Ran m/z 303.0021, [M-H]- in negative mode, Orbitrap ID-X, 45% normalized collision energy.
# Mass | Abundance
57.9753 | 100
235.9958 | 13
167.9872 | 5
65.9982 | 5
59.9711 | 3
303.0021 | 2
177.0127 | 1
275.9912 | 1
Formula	C12H8N4O2S2
Smiles	N#CC1C(=O)Nc2[nH]c(=S)[nH]c(=O)c2C1c1cccs1
